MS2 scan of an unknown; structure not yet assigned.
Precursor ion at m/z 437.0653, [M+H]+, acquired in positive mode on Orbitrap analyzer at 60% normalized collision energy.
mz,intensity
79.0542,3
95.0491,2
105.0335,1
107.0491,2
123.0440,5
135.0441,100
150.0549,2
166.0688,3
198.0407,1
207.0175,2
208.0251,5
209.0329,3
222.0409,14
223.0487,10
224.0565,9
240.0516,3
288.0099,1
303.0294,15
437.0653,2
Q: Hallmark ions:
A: 135.0441 = methylenedioxybenzyl or methoxybenzoyl
Q: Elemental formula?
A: C19H20N2O4S3
Q: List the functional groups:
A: sulfonamide; benzene ring; thiophene; thiazole
Q: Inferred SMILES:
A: CC(C)(C)c1csc(-c2csc(S(=O)(=O)NCc3ccc4c(c3)OCO4)c2)n1
Q: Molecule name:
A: N-[(2H-1,3-BENZODIOXOL-5-YL)METHYL]-4-(4-TERT-BUTYL-1,3-THIAZOL-2-YL)THIOPHENE-2-SULFONAMIDE
